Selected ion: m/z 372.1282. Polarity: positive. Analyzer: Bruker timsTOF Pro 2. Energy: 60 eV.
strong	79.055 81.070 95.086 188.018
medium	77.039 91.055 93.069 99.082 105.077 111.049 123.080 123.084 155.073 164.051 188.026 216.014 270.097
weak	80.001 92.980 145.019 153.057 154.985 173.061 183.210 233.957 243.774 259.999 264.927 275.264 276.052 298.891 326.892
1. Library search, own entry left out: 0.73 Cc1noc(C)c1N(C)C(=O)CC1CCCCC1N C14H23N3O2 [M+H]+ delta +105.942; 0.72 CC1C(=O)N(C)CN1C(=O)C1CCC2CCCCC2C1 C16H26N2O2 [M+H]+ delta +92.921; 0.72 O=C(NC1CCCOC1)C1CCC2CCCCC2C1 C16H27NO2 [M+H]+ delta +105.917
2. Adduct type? [M+H]+
3. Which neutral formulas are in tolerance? C16H20F2N3O3P (-0.3 ppm), C17H22FNO5S (+1.8 ppm), C12H26ClN5O2S2 (-1.9 ppm), C11H23FN5O4PS (+4.5 ppm); 98 CHNOPSFCl formulas within 10 ppm
4. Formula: C17H22FNO5S
5. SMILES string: CS(=O)(=O)c1ccc(F)c(NC(=O)CC2(CC(=O)O)CCCCC2)c1
